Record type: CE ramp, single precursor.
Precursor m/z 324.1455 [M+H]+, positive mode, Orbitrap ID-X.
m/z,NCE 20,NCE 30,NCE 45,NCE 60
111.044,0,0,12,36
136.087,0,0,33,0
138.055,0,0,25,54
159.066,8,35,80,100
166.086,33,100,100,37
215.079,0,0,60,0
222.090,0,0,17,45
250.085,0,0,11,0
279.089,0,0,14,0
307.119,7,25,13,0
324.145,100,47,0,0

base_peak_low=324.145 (C17H18N5O2+); base_peak_high=159.066 (C8H7N4+)
Fragment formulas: 307.119 C17H15N4O2+; 279.089 C15H11N4O2+; 250.085 C16H12NO2+; 159.066 C8H7N4+; 136.087 C7H10N3+; 111.044 C6H7O2+. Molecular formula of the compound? C17H17N5O2. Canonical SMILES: CCOc1cc(C2N=C(N)Nc3nc4ccccc4n32)ccc1O.
